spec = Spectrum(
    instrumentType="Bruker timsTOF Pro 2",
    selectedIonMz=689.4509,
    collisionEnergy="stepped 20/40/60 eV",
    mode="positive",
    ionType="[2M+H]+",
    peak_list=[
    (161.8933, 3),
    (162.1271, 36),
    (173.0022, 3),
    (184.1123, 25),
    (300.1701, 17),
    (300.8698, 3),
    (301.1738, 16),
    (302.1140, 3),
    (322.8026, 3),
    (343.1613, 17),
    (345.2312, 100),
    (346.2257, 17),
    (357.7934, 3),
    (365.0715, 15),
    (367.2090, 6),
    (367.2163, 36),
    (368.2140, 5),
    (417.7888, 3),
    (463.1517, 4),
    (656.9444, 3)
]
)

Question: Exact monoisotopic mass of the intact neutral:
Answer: 344.2212
Question: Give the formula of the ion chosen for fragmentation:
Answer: C38H57N8O4+
Question: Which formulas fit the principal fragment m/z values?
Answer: 300.1701 C17H22N3O2+; 162.1271 C11H16N+
Question: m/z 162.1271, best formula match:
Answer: C11H16N+
Question: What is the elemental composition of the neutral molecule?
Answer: C19H28N4O2
Question: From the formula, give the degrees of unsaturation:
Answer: 8
Question: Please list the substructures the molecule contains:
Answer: urea; benzene ring; pyrrolidine
Question: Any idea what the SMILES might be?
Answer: CCNC(=O)N1CCC(NC(=O)N2Cc3ccccc3C(C)(C)C2)C1
